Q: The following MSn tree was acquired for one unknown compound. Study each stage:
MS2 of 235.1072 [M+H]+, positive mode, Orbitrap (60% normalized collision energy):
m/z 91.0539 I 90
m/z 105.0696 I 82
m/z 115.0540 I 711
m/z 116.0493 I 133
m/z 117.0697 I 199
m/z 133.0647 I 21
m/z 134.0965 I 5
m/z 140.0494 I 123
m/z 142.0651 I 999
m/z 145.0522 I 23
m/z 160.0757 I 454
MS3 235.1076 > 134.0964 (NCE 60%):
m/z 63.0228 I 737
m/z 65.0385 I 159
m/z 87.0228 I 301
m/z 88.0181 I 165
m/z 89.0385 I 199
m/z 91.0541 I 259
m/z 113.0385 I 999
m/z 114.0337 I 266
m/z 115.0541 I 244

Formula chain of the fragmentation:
C12H15N2O3+ -(C3H3NO3)-> C9H12N+
Question: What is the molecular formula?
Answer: C12H14N2O3
Question: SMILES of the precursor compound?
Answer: O=C(O)CNC(=O)N1CCc2ccccc2C1
